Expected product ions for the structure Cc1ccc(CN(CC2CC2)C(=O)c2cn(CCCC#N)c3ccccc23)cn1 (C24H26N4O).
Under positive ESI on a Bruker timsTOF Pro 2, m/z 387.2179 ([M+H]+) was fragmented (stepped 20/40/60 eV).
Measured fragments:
m/e  I(rel)
106.066  52
107.073  41
108.082  187
116.050  25
143.037  26
144.045  84
211.088  691
290.166  21
387.220  999
